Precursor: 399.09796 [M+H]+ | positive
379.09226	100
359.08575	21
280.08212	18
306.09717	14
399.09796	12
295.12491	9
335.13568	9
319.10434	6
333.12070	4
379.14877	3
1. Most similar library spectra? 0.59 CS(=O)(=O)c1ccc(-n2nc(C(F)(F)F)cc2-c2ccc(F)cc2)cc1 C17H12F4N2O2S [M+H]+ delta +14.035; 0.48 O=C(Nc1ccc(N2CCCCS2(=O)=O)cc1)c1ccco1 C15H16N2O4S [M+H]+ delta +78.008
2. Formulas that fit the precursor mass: C12H25ClFO9P (-0.5 ppm), C18H17F3N2O3S (-1.3 ppm), C14H26Cl2F2O4S (+2.5 ppm), C11H17F3N8OS2 (-3.0 ppm), C10H19ClN8O5S (+4.8 ppm); 110 CHNOPSFCl formulas within 5 ppm
3. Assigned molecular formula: C18H17F3N2O3S
4. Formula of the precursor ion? C18H18F3N2O3S+
5. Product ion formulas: 379.09226 C18H17F2N2O3S+, 359.08575 C18H16FN2O3S+, 335.13568 C18H18F3N2O+, 333.12070 C18H16F3N2O+, 319.10434 C17H14F3N2O+
6. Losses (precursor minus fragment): FH (hydrogen fluoride) to 379.09226; O2S (sulfur dioxide) to 335.13568
7. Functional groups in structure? amide, aniline nitrogen, sulfonamide, benzene ring, trifluoromethyl
8. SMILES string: O=C(Nc1ccc(N2CCCCS2(=O)=O)cc1)c1ccccc1C(F)(F)F
9. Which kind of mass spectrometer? Orbitrap ID-X
10. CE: NCE 30%
